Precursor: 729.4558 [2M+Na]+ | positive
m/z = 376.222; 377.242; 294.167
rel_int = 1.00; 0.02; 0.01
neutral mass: 353.2328
formula: C19H27N7
precursor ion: C38H54N14Na+
instrument: Bruker timsTOF Pro 2
collision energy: 60 eV
ccs: 266.1
